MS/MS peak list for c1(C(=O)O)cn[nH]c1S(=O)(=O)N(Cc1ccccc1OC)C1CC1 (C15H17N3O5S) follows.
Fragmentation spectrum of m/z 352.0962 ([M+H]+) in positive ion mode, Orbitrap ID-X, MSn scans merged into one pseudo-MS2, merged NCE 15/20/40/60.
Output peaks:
# Small
119.0603, 107.0490, 77.0385, 63.0229, 51.0229, 41.0386
# Medium
109.0647, 93.0697
# Large
121.0645, 91.0541, 65.0385
